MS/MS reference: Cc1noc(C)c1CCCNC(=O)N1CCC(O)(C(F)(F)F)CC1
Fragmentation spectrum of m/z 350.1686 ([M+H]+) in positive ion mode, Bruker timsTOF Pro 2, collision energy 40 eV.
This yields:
      mass    rel_int Annotation
--------------------------------
   103.036          2    C5H5F2+
   115.036          4   C3H6F3O+
   132.063         25   C6H8F2N+
   135.042          3    C6H6F3+
   152.069         57   C6H9F3N+
   170.079        100 C6H11F3NO+
   181.098          6
   196.059         14 C7H9F3NO2+
